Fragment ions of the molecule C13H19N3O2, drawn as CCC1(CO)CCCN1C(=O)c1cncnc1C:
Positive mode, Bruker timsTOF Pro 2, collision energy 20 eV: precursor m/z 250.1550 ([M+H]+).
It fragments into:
(95.086,23%),(112.113,14%),(113.097,3%),(121.040,48%),(123.056,17%),(128.107,24%),(130.123,34%),(138.067,4%),(150.067,5%),(232.145,13%),(250.155,100%)
Collision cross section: 158.2
